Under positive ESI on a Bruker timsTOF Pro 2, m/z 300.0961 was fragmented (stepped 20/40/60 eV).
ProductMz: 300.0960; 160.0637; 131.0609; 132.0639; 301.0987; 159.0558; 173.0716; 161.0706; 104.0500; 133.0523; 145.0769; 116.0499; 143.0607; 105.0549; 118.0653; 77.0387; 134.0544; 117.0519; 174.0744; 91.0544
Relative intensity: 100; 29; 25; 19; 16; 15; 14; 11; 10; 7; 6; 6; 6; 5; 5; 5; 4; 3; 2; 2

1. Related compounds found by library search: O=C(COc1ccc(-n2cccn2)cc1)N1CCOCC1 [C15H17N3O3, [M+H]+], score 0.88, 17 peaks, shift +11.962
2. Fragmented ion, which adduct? [M+H]+
3. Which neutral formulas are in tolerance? C15H16ClF2NO (-0.1 ppm), C13H12F3N3O2 (+2.2 ppm), C7H14F5N3O4 (-5.4 ppm), C9H19FN3O3PS (+6.5 ppm); 39 CHNOPSFCl formulas within 10 ppm
4. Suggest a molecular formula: C13H12F3N3O2
5. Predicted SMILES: C(Oc1ccc(-n2cccn2)cc1)C(=O)NCC(F)(F)F
6. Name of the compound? 2-[4-(1H-pyrazol-1-yl)phenoxy]-N-(2,2,2-trifluoroethyl)acetamide
